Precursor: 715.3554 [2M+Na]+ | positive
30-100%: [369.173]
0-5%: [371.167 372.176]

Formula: C18H26N4OS
Precursor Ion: C36H52N8NaO2S2+
Instrument: Bruker timsTOF Pro 2
Collision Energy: 20/40/60 eV combined
Ccs: 257.8
